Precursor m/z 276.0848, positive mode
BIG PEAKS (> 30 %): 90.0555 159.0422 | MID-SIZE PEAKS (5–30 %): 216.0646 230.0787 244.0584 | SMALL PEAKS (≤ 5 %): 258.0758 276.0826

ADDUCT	[M+H]+
NEUTRAL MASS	275.0769
CANDIDATE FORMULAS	C12H12F3NO3 (+2.2 ppm), C9H17Cl2F2N3 (+2.8 ppm), C10H9N7O3 (+3.0 ppm), C10H9F4N5 (-6.9 ppm), C10H12ClF2N5 (+9.4 ppm); 29 CHNOPSFCl formulas within 10 ppm
FORMULA	C12H12F3NO3
FRAGMENTS	244.0584 C11H9F3NO2+, 230.0787 C11H11F3NO+, 216.0646 C12H10NO3+, 159.0422 C8H6F3+, 90.0555 C3H8NO2+
GROUPS	ester; amide; methoxy; benzene ring; trifluoromethyl
SMILES	C(NC(=O)Cc1ccc(C(F)(F)F)cc1)C(=O)OC
INSTRUMENT	Bruker timsTOF Pro 2
COLLISION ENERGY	20 eV
CCS	159.4
